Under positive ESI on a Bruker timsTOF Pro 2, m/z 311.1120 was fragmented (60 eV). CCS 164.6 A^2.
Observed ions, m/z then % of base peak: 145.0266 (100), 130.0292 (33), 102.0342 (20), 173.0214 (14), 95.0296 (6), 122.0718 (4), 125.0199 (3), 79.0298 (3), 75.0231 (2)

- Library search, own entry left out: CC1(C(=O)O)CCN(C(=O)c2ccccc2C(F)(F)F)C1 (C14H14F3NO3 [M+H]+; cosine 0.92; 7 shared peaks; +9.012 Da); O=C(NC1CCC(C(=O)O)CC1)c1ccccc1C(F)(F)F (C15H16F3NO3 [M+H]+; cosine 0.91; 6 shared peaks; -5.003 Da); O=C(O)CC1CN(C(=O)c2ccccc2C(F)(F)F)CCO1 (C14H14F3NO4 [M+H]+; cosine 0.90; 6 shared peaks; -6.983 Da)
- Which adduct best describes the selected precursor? [M+H]+
- Neutral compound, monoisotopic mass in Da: 310.1041
- Candidate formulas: C10H19ClN4O5 (+1.1 ppm), C15H18O7 (-1.7 ppm), C14H13F3N4O (+1.9 ppm), C19H18O2S (+6.4 ppm); 49 CHNOPSFCl formulas within 10 ppm
- What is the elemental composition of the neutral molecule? C14H13F3N4O
- Give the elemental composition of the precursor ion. C14H14F3N4O+
- Output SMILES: O=C(NCCNc1cnccn1)c1ccccc1C(F)(F)F
